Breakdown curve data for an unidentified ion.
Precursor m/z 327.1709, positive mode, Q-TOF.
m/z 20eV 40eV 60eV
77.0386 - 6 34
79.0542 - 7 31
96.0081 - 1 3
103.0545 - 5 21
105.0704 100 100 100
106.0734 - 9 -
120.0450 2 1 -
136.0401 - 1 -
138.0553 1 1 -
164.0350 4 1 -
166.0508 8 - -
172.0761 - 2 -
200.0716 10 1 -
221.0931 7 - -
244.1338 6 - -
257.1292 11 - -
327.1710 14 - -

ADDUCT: [M+H]+
FRAGMENTS: 257.1292 C15H17N2O2+; 200.0716 C12H10NO2+; 105.0704 C8H9+; 103.0545 C8H7+; 79.0542 C6H7+; 77.0386 C6H5+
FORMULA: C19H22N2O3
SMILES: Cc1cccc(CN(C(=O)c2ncoc2C2CCCO2)C2CC2)c1
NAME: N-cyclopropyl-N-[(3-methylphenyl)methyl]-5-(oxolan-2-yl)-1,3-oxazole-4-carboxamide
